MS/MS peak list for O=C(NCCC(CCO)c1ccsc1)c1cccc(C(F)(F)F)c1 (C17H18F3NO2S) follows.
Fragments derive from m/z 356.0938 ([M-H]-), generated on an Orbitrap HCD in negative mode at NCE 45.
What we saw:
189.0156:8 188.0319:44 145.0262:100 41.9980:100
